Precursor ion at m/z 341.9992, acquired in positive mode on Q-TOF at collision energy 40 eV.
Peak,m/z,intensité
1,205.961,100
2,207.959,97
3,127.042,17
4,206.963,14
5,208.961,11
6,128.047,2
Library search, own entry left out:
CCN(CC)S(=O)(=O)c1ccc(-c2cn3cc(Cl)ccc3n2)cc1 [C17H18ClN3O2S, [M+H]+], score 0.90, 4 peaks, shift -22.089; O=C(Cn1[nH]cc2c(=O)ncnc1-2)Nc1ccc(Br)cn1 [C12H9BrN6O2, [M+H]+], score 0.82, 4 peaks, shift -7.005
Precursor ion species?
[M+H]+
MolecularFormula:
C14H8BrN5O
Label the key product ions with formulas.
205.961 C9H5BrN+; 127.042 C9H5N+
Q: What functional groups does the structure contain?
amide, nitrile, benzene ring, pyridine, pyrazole, aryl bromide
Q: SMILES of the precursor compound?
n1c(C(=O)Nc2[nH]ncc2C#N)c(Br)cc2ccccc12
